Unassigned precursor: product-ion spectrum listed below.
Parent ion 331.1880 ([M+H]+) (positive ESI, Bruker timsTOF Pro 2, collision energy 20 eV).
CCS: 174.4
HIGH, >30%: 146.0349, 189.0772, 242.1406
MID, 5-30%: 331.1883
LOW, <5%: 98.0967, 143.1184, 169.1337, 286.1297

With [M+H]+ as the ion type, we get M = 331.1880 - 1.0073 = 330.1807.
10 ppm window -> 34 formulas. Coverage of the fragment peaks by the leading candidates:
C16H22N6O2 +0.9 ppm, 100%
C14H27N4O3P -4.1 ppm, 58%
C15H27ClN4O2 -4.6 ppm, 58%
C15H26N2O6 +5.0 ppm, 74%
C13H28F2N2O3S +5.6 ppm, 72%
Given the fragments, C16H22N6O2 is the most plausible formula (+0.9 ppm; RDBE 9).
Interpreting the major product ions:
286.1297 C14H16N5O2+, loss of dimethylamine or ethylamine (C2H7N)
242.1406 C13H16N5+, loss of C3H7NO2
189.0772 C9H9N4O+, loss of C7H14N2O
169.1337 C9H17N2O+, loss of C7H6N4O
146.0349 C7H4N3O+, loss of C9H19N3O
143.1184 C7H15N2O+, loss of C9H8N4O
98.0967 C6H12N+, loss of C10H11N5O2
These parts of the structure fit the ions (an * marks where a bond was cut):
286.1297 *C(=O)N1CCN(C(=O)c2cnn3cccnc23)C(C)(C)C1
189.0772 *CCN(*)C(=O)c1cnn2cccnc12
169.1337 *CCN(CC(*)(C)C)C(=O)N(C)C
146.0349 *C(=O)c1cnn2cccnc12
Result: N,N,3,3-tetramethyl-4-{pyrazolo[1,5-a]pyrimidine-3-carbonyl}piperazine-1-carboxamide | C16H22N6O2 | CN(C)C(=O)N1CCN(C(=O)c2cnn3cccnc23)C(C)(C)C1
